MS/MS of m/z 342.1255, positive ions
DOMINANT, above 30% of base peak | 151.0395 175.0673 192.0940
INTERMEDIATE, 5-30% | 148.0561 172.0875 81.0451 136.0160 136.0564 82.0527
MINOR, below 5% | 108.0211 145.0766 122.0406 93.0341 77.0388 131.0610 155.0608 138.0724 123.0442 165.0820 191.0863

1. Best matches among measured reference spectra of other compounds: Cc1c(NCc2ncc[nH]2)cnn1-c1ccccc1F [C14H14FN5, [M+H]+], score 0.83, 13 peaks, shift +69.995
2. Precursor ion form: [M+H]+
3. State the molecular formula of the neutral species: C18H16FN3O3
4. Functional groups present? amide; phenol; methoxy; benzene ring; pyrazole; aryl fluoride
5. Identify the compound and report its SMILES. COc1cccc(C(=O)Nc2cnn(-c3ccccc3F)c2C)c1O
6. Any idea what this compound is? N-[1-(2-fluorophenyl)-5-methyl-1H-pyrazol-4-yl]-2-hydroxy-3-methoxybenzamide
7. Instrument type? Bruker timsTOF Pro 2
8. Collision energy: 40 eV
9. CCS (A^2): 181.1
